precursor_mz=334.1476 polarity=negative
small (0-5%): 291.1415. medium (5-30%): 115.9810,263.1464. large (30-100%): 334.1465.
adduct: [M-H]-
formula: C18H25NO3S
fragments: 263.1464 C16H23OS-, 115.9810 C3H2NO2S-
class: Benzene and substituted derivatives / Phenylpropanes
smiles: CC(C)(C)c1cc(CC2SC(=O)NC2=O)cc(C(C)(C)C)c1O
instrument: Orbitrap ID-X
collision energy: 20% (normalized)
